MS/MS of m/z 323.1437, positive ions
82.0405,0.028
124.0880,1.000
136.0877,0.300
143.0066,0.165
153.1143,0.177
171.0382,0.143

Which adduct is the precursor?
[M+H]+
Molecular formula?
C16H20ClFN4
Structure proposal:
CC(C)(NCc1nnc2n1CCCC2)c1cccc(Cl)c1F
Instrument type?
Bruker timsTOF Pro 2
Energy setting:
40 eV
Collision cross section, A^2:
167.0
